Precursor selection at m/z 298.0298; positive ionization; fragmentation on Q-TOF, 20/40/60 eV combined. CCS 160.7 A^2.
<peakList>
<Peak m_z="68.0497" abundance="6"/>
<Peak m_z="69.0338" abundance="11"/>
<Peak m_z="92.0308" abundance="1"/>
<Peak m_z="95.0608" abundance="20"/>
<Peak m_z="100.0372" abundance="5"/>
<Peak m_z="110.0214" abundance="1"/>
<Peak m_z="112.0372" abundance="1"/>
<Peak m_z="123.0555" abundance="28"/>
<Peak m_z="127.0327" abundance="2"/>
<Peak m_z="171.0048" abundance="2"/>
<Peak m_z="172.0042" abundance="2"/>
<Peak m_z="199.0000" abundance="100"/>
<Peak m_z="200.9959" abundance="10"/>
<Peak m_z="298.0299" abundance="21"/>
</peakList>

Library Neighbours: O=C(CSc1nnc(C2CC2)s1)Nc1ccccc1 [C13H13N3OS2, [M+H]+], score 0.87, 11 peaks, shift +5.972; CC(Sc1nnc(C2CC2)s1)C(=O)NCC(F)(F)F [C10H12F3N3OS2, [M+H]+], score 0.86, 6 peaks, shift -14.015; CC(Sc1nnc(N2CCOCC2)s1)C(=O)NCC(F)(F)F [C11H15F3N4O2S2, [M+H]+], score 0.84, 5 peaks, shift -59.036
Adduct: [M+H]+
Neutral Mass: 297.0217
Formula: C9H10F3N3OS2
Fragments: 199.0000 C7H7N2OS2+, 100.0372 C2H5F3N+
Rdbe: 5
Smiles: FC(F)(F)CNC(=O)CSc1nnc(C2CC2)s1
